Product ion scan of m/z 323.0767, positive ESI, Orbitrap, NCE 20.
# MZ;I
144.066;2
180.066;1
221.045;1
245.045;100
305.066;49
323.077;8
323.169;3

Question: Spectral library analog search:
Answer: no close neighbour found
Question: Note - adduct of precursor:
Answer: [M+H]+
Question: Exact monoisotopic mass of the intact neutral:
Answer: 322.0689
Question: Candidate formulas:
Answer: C8H20ClN2O7P (-0.8 ppm), C16H18O3S2 (-1.0 ppm), C15H14O8 (+1.7 ppm); 40 CHNOPSFCl formulas within 5 ppm
Question: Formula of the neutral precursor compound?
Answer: C15H14O8
Question: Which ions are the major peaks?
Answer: 305.066 C15H13O7+; 245.045 C13H9O5+
Question: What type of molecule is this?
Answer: 1-benzopyrans
Question: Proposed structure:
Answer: COC(=O)c1c(O)c(O)cc2oc3c(c(=O)c12)COC(C)(O)C3
